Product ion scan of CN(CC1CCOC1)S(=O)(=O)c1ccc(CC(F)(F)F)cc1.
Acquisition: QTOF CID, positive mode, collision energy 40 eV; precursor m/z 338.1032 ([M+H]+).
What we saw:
"m/z","I(rel)"
"67.0548","7"
"84.0809","4"
"85.0651","10"
"109.0454","39"
"139.0357","19"
"159.0422","100"
"187.0482","53"
"223.0043","33"
"224.9999","2"
"266.0459","3"
Collision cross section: 167.5
